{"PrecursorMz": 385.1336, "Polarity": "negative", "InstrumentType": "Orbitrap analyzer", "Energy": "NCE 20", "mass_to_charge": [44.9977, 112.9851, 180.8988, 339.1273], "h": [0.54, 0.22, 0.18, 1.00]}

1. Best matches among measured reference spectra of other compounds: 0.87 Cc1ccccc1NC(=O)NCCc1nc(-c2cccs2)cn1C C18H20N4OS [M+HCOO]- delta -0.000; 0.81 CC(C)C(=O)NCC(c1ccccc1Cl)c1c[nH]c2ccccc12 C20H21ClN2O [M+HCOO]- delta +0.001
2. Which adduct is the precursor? [M+HCOO]-
3. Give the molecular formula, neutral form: C18H20N4OS
4. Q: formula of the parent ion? C19H21N4O3S-
5. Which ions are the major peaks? 339.1273 C18H19N4OS-
6. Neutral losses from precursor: CH2O2 (formic acid from the adduct) to 339.1273
7. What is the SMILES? Cc1ccc(C)c2sc(N(C)CC(=O)NCc3cccnc3)nc12
